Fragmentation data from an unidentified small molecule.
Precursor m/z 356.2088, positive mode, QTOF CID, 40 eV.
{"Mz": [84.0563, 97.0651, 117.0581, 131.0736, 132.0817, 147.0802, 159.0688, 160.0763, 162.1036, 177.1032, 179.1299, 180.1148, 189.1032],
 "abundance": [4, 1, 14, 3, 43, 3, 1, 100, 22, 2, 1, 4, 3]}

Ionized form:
[M+H]+
Formula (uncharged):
C19H25N5O2
Suggested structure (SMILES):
Cc1ccc(C(=O)NCC2CC(c3nncn3C)CC2O)c(C2CC2)n1
